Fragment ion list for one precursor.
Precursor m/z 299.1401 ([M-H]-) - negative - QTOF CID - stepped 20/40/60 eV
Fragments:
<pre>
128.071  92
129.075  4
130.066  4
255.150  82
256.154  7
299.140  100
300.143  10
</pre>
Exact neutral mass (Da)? 300.1474. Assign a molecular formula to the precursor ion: C17H19N2O3-. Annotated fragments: 255.150 C16H19N2O-, 130.066 C9H8N-, 128.071 C6H10NO2-. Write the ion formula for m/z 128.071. C6H10NO2-. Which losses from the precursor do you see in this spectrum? CO2 (carbon dioxide) to 255.150. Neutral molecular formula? C17H20N2O3. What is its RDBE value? 9. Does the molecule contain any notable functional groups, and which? carboxylic acid, amide, benzene ring, indole, piperidine. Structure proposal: Cc1cn(CC(=O)N2CCCC(C(=O)O)C2)c2ccccc12. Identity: 1-[2-(3-methyl-1H-indol-1-yl)acetyl]piperidine-3-carboxylic acid.
